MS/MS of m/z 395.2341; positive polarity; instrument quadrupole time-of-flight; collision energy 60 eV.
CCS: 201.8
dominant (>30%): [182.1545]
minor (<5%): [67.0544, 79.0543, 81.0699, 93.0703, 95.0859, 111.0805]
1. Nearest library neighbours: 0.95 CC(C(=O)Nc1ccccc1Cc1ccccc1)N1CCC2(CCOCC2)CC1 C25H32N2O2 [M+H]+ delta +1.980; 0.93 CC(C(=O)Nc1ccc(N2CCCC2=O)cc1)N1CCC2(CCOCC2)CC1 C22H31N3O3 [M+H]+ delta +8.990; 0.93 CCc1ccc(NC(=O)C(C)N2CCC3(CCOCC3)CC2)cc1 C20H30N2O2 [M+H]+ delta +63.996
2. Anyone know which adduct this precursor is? [M+H]+
3. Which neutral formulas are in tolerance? C24H30N2O3 (+3.0 ppm), C19H36FO5P (-4.1 ppm), C18H31N6O2P (+5.6 ppm), C21H31F5O (-6.8 ppm), C22H29F3N2O (+9.2 ppm); 53 CHNOPSFCl formulas within 10 ppm
4. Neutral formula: C24H30N2O3
5. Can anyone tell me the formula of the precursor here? C24H31N2O3+
6. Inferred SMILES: CC(C(=O)Nc1ccccc1Oc1ccccc1)N1CCC2(CCOCC2)CC1
